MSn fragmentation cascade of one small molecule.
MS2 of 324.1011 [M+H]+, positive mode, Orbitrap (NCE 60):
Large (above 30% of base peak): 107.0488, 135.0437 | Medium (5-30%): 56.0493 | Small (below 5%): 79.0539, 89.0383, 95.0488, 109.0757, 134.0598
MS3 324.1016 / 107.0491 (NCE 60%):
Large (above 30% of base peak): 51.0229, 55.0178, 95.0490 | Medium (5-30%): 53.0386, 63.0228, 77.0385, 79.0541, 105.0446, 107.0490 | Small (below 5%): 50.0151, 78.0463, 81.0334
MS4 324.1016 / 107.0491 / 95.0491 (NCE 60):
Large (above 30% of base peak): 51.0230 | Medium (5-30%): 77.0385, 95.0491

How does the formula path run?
C14H18N3O4S+, minus C7H11N3O3S gives C7H7O+, minus C gives C6H7O+
{"formula": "C14H17N3O4S", "smiles": "CCn1cc(S(=O)(=O)NCc2ccc(C(=O)O)cc2)nc1C"}
